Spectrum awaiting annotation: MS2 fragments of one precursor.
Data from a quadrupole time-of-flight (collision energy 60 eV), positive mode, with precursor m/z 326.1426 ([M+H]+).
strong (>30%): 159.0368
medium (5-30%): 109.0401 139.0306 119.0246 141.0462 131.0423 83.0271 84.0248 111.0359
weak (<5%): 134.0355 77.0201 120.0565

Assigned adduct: [M+H]+. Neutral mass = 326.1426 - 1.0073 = 325.1353 Da.
My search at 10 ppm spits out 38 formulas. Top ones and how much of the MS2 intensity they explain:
C15H21FN3O2P -0.7 ppm, 100%
C14H17F2N5O2 +0.9 ppm, 100%
C9H18ClF2N9 +3.5 ppm, 99%
C12H22F2N3O3P -4.2 ppm, 100%
Tied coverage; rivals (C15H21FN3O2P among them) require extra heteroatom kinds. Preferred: C14H17F2N5O2, +0.9 ppm, RDBE 8.
Fragment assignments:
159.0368 C6H5F2N2O+, loss of C8H13N3O
141.0462 C6H6FN2O+, loss of C8H12FN3O
139.0306 C6H4FN2O+, loss of C8H14FN3O
131.0423 C5H5F2N2+, loss of C9H13N3O2
111.0359 C5H4FN2+, loss of C9H14FN3O2
109.0401 C5H5N2O+, loss of C9H13F2N3O
Substructure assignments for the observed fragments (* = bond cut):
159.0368 *C(=O)c1cnn(C)c1C(F)F
131.0423 *c1cnn(C)c1C(F)F
Pretty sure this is 1-[5-(difluoromethyl)-1-methyl-1H-pyrazole-4-carbonyl]-4-(3-methyl-1,2,4-oxadiazol-5-yl)piperidine, C14H17F2N5O2, SMILES Cc1noc(C2CCN(C(=O)c3cnn(C)c3C(F)F)CC2)n1.
